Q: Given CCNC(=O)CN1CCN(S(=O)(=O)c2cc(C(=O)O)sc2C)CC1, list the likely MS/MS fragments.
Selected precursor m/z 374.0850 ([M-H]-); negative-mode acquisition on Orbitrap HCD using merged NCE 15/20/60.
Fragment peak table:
strong (>30%): 330.095 [C13H20N3O3S2-]
medium (5-30%): 175.984 [C5H6NO2S2-] 64.970 [HO2S-] 97.011 [C5H5S-] 79.981 [H2NO2S-] 63.962 [O2S-] 160.973 [C5H5O2S2-]
weak (<5%): 82.030 [C4H4NO-]
